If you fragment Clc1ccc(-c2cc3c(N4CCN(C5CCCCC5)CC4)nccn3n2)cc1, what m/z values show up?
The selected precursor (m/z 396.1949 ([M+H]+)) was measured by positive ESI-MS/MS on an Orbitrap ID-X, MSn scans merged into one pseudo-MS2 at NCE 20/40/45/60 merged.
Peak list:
HIGH: 271.0744 [C14H12ClN4+],396.1944 [C22H27ClN5+]
MID: 55.0542 [C4H7+],93.0446,107.0602,134.0711,216.0322,297.0902 [C16H14ClN4+]
LOW: 66.0337 [C4H4N+],70.0649 [C4H8N+],80.0493 [C5H6N+],83.0853 [C6H11+],126.1274 [C8H16N+],229.0401 [C12H8ClN3+],314.1165 [C16H17ClN5+]
